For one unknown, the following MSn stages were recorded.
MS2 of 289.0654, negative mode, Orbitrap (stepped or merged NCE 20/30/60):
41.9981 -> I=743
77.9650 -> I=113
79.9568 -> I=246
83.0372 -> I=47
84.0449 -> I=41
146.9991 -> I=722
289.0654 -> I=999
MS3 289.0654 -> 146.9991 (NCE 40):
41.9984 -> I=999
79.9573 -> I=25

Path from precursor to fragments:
C14H13N2O3S- -(C10H8N)-> C4H5NO3S-
Fragmented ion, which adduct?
[M-H]-
MolecularFormula:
C14H14N2O3S
Please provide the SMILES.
O=C(NS(=O)(=O)Cc1cccc2cccnc12)C1CC1
